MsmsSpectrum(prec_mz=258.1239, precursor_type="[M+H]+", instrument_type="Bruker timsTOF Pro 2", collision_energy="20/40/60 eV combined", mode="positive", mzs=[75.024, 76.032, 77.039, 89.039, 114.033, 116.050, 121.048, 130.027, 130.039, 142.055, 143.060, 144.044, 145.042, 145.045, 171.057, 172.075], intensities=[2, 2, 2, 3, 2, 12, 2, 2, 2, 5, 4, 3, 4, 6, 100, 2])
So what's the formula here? C14H15N3O2
Name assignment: 4-[2-(1H-pyrazol-1-yl)benzoyl]morpholine
Putative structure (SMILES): c1ccc(C(=O)N2CCOCC2)c(-n2cccn2)c1
